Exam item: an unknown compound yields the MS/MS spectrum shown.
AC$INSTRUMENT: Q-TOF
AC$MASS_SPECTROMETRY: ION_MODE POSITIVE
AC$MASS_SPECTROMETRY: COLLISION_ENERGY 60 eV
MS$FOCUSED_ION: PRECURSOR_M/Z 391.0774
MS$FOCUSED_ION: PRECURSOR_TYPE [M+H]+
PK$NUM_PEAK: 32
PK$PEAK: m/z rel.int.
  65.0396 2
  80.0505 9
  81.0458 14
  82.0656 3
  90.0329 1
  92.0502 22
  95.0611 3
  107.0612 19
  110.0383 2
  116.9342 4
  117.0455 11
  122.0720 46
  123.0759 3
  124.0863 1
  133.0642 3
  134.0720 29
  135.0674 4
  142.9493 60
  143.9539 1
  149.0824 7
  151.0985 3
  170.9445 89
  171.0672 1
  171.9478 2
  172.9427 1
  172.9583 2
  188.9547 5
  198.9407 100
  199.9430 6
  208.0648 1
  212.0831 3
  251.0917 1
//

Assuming [M+H]+, subtracting the adduct gives 391.0774 - 1.0073 = 390.0701 Da for the neutral.
Elemental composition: C17H19BrN4O2, +2.5 ppm, RDBE 10.
Going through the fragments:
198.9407 C7H4BrO2+, loss of C10H16N4
170.9445 C6H4BrO+, loss of C11H16N4O
142.9493 C5H4Br+, loss of C12H16N4O2
134.0720 C7H8N3+, loss of C10H12BrNO2
122.0720 C6H8N3+, loss of C11H12BrNO2
Conclusion: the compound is CC(C)Oc1cc(Br)cc(C(=O)N2CCc3nc(N)ncc3C2)c1, formula C17H19BrN4O2.
